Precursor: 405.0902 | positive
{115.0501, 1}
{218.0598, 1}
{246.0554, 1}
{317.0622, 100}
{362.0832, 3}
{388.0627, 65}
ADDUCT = [M+H]+
FORMULA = C14H20N4O6S2
FRAGMENTS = 388.0627 C14H18N3O6S2+, 317.0622 C12H17N2O4S2+
SMILES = COC(=O)c1csc(S(=O)(=O)N2CCN(C(C)C(=O)NC(N)=O)CC2)c1
INSTRUMENT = Orbitrap ID-X
COLLISION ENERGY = 20% (normalized)
